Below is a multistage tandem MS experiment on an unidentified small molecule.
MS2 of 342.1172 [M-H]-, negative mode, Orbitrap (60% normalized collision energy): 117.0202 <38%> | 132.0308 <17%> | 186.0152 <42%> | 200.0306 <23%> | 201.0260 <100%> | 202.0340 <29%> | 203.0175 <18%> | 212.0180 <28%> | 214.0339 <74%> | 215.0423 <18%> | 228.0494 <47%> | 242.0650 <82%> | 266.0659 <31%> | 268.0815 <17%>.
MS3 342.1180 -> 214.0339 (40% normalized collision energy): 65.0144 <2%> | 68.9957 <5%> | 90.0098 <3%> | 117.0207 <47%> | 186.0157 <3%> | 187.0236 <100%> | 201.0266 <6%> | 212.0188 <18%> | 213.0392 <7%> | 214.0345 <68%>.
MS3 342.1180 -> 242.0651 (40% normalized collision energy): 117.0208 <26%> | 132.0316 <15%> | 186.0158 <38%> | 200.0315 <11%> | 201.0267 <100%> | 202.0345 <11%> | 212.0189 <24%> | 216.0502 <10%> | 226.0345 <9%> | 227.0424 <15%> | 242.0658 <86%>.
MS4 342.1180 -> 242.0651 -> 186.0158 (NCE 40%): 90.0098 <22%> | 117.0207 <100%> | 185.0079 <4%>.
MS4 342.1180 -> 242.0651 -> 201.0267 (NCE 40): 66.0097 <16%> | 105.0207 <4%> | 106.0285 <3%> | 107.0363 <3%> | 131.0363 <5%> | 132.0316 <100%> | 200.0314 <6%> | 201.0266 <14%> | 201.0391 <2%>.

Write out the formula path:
C14H15F3N5O2- -(C7H12O2)-> C7H3F3N5-
C14H15F3N5O2- -(C5H8O2)-> C9H7F3N5- -(C3H6N)-> C6HF3N4-
C14H15F3N5O2- -(C5H8O2)-> C9H7F3N5- -(C3H5)-> C6H2F3N5-
Which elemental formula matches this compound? C14H16F3N5O2. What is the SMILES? FC(F)(F)c1nc(N2CCOC3(CCCOC3)C2)c2[nH]cnc2n1.
